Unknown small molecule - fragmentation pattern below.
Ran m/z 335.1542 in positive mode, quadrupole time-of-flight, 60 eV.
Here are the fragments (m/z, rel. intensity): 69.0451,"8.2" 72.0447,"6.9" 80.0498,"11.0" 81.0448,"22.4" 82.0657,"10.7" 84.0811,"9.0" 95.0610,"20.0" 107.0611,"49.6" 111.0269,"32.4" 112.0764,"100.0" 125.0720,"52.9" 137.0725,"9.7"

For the [M+H]+ case the neutral comes to 335.1542 - 1.0073 = 334.1469 Da.
Mass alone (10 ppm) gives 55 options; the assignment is C16H22N4O2S, error +1.7 ppm, RDBE 8.
Explained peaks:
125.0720 C6H9N2O+, loss of C10H14N2OS
112.0764 C6H10NO+, loss of C10H13N3OS
111.0269 C6H7S+, loss of C10H16N4O2
107.0611 C6H7N2+, loss of C10H16N2O2S
81.0448 C4H5N2+, loss of C12H18N2O2S
Final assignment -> 2-{2-[(1H-pyrazol-1-yl)methyl]morpholin-4-yl}-N-[2-(thiophen-2-yl)ethyl]acetamide, C16H22N4O2S, O=C(CN1CCOC(Cn2cccn2)C1)NCCc1cccs1
